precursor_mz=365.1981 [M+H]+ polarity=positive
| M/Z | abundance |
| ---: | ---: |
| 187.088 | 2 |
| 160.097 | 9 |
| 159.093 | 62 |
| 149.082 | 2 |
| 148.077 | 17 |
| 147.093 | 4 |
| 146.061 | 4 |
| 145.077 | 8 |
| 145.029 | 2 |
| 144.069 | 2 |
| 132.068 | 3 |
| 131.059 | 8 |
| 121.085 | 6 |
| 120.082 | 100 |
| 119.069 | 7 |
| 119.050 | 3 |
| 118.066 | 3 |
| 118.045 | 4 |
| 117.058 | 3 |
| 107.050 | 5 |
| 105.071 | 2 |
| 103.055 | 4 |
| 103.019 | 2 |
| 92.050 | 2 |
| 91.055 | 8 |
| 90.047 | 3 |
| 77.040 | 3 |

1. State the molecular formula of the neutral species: C21H24N4O2
2. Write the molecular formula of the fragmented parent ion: C21H25N4O2+
3. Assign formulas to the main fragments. 159.093 C10H11N2+; 148.077 C9H10NO+; 145.077 C9H9N2+; 120.082 C8H10N+; 91.055 C7H7+
4. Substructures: amide, benzene ring, imidazole
5. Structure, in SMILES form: CCc1nc2ccccc2n1CC(=O)N(C)Cc1ccc(C(=O)NC)cc1
6. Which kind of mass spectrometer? Bruker timsTOF Pro 2
7. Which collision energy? 60 eV
8. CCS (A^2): 182.7
